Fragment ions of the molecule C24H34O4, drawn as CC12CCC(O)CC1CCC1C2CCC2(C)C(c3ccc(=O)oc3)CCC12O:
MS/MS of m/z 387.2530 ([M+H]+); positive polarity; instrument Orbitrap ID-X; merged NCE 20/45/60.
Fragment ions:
Dominant (30-100%):
387.253
Intermediate (5-30%):
161.132 147.117 145.101 133.101 119.085 107.085 105.070 95.085 93.070 81.070 79.054
